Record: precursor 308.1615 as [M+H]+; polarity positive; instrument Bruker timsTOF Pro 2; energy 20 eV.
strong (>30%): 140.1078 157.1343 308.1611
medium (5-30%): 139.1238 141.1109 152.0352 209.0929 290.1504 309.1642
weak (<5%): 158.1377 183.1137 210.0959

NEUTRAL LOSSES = H2O (water) to 290.1504
FORMULA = C15H21N3O4
SMILES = CC(CNC(=O)c1c[nH]c(=O)cc1OC)N1CCCCC1=O
